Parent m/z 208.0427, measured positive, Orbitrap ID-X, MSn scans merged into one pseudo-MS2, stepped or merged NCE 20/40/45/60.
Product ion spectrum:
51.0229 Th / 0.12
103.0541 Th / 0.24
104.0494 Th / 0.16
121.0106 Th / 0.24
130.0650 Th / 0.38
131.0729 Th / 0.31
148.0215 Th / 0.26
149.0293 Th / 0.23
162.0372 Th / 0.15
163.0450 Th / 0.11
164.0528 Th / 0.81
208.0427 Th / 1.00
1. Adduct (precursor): [M+H]+
2. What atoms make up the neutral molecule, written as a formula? C10H9NO2S
3. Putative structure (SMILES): Cc1ccnc2sc(C(=O)O)c(C)c12
4. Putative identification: 3,4-dimethylthieno[2,3-b]pyridine-2-carboxylic acid
